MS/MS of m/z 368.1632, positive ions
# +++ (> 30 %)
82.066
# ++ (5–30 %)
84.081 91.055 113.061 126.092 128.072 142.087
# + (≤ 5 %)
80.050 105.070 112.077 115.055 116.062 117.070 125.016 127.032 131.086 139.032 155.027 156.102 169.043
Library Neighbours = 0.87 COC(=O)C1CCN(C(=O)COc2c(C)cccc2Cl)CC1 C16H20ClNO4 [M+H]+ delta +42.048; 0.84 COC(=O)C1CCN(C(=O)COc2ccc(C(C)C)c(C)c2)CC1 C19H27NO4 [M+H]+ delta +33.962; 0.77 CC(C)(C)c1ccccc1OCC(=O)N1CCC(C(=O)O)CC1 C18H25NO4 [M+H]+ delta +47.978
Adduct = [M+H]+
Formula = C19H26ClNO4
Groups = ester; amide; methoxy; benzene ring; piperidine; aryl chloride
Smiles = COC(=O)C1CCN(C(=O)COc2cc(C(C)C)c(Cl)cc2C)CC1
Instrument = Bruker timsTOF Pro 2
Collision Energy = 60 eV
Ccs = 195.2
